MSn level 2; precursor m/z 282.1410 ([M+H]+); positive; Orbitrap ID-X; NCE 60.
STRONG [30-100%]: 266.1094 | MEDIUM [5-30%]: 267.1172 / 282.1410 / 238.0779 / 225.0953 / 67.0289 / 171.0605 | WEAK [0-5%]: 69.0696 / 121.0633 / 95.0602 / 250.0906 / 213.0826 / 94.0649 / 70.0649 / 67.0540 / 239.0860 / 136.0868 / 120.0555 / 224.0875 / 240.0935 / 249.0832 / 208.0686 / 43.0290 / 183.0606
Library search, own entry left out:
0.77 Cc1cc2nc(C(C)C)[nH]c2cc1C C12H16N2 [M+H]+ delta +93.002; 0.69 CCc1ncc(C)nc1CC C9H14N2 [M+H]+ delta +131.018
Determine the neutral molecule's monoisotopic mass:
281.1328
Empirical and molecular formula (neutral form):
C17H16FN3
Formula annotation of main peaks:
267.1172 C16H14FN3+, 266.1094 C16H13FN3+, 250.0906 C16H11FN2+, 239.0860 C14H10FN3+, 238.0779 C14H9FN3+, 121.0633 C6H7N3+
How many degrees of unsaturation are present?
11
Based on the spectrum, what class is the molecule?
Naphthalenes
Inferred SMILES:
CC(C)c1cc(-c2ccc(F)c3ccccc23)nc(N)n1
